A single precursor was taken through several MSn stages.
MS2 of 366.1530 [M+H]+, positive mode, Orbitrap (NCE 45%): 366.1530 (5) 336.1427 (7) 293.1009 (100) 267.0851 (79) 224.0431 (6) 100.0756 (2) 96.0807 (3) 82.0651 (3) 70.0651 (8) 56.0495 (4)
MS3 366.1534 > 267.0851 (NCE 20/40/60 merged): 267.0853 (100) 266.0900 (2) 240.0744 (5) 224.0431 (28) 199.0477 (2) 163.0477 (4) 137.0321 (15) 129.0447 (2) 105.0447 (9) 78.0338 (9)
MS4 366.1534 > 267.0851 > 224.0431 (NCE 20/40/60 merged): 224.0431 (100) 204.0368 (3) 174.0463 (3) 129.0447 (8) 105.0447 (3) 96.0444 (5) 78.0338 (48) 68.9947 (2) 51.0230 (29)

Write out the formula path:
C17H19F3N5O+ -(C5H9NO)-> C12H10F3N4+ -(C2H5N)-> C10H5F3N3+
{"formula": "C17H18F3N5O", "smiles": "C1(N2CCN(c3cc(C(F)(F)F)nc(-c4cccnc4)n3)CC2)COC1"}
